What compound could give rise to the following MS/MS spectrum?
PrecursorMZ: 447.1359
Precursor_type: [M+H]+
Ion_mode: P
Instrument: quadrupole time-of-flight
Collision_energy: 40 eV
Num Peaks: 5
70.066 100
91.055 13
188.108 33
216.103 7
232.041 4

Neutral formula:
C22H24Cl2N4O2
Which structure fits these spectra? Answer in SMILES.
C1(C(=O)N2CCN(c3ncc(Cl)cc3Cl)CC2)CCCN1C(=O)Cc1ccccc1
